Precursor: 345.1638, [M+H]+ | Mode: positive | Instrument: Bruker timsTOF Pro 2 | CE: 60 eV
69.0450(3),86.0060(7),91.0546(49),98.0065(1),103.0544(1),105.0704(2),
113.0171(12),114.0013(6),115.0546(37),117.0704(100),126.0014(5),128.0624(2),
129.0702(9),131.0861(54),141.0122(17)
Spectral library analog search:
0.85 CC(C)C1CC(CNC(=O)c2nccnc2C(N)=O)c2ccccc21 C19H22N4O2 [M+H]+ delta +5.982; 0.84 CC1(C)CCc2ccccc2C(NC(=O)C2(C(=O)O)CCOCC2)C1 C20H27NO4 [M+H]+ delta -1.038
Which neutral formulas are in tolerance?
C14H27F2O5P (+0.3 ppm), C19H24N2O2S (+2.0 ppm), C14H25ClN6S (+4.4 ppm); 64 CHNOPSFCl formulas within 10 ppm
Determine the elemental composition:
C19H24N2O2S
Any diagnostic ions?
91.0546 = benzyl/tropylium
Elucidated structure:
COCc1ncsc1C(=O)NC1CC(C)(C)CCc2ccccc21
What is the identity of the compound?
N-{7,7-dimethyl-6,7,8,9-tetrahydro-5H-benzo[7]annulen-5-yl}-4-(methoxymethyl)-1,3-thiazole-5-carboxamide
